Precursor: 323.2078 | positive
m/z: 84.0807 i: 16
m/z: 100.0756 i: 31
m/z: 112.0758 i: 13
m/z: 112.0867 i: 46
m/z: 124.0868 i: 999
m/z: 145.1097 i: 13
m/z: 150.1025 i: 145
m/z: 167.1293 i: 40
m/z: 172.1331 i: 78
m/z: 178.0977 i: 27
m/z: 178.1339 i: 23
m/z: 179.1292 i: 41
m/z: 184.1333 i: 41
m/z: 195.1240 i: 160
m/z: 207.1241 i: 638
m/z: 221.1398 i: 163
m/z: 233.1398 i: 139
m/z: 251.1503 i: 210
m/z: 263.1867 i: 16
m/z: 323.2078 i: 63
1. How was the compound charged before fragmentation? [M+H]+
2. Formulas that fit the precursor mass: C16H26N4O3 (+0.1 ppm), C14H28F2N4S (+0.8 ppm), C16H34O2S2 (+1.6 ppm), C13H27FN4O4 (-3.4 ppm), C15H30O7 (+4.3 ppm); 9 CHNOPSFCl formulas within 5 ppm
3. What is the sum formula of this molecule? C16H26N4O3
4. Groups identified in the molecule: lactam, alcohol, tertiary amine, morpholine, pyrazole
5. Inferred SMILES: Cc1cc(N2CCC(N3CC(CO)OC(C)(C)C3)C2=O)n(C)n1
6. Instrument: Orbitrap ID-X
7. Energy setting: NCE 30%
